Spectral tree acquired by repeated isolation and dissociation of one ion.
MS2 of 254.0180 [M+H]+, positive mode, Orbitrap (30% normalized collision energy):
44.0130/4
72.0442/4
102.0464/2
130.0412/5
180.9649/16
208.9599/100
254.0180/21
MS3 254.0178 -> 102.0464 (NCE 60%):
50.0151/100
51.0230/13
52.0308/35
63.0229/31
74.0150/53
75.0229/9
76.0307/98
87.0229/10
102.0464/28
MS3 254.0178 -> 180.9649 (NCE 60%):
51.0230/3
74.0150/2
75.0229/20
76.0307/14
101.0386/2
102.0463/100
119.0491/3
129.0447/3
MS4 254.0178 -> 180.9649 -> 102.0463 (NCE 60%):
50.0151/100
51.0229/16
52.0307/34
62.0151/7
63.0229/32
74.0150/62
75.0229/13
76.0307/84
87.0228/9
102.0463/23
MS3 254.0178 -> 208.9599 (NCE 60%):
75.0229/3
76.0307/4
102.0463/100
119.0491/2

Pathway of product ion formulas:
C11H13BrNO+ -(C3H7BrNO)-> C8H6+
C11H13BrNO+ -(C3H7NO)-> C8H6Br+ -(Br)-> C8H6+
C11H13BrNO+ -(C2H7N)-> C9H6BrO+
Question: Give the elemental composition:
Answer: C11H12BrNO
Question: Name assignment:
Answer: Cinromide
Question: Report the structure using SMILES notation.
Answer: CCNC(=O)C=Cc1cccc(Br)c1
